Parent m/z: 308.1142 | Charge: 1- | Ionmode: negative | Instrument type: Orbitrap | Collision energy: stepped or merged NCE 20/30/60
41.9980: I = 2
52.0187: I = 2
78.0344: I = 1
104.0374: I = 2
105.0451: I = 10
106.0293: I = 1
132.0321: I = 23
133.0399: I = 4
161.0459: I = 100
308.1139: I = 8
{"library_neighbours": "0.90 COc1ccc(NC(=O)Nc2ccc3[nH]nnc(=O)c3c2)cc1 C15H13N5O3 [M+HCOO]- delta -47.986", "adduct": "[M-H]-", "formula": "C16H15N5O2", "rdbe": "12", "groups": "urea; benzene ring", "smiles": "O=C(NCCc1ccccc1)Nc1ccc2[nH]nnc(=O)c2c1"}
